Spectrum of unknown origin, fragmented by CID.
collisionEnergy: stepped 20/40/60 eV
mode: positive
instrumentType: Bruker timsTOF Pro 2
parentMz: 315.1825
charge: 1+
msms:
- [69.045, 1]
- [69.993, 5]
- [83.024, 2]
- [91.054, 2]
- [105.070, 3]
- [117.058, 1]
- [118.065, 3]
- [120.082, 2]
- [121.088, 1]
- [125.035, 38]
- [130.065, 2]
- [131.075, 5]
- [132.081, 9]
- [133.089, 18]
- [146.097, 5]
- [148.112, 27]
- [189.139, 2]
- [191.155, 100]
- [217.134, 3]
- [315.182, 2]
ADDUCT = [M+H]+
NEUTRAL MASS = 314.1743
FRAGMENTS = 191.155 C12H19N2+; 148.112 C10H14N+; 125.035 C5H5N2O2+
FORMULA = C17H22N4O2
RDBE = 9
GROUPS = aniline nitrogen; urea; benzene ring; piperazine
SMILES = Cc1cc(NC(=O)N2CCN(c3cccc(C)c3C)CC2)no1
